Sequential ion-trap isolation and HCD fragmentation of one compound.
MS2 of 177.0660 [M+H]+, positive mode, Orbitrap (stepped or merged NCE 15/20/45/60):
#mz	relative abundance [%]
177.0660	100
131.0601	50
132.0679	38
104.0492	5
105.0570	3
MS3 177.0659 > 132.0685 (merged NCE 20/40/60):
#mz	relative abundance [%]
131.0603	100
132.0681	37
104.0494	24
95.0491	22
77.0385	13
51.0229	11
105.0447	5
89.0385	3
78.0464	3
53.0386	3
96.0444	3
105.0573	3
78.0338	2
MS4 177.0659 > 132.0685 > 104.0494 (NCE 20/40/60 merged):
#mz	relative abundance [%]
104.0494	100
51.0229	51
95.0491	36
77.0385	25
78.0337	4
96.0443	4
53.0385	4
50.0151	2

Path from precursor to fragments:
C9H9N2O2+ -(CHO2)-> C8H8N2+ -(CH2N)-> C7H6N+
1. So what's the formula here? C9H8N2O2
2. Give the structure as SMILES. O=C(O)Cc1ccc2nc[nH]c2c1
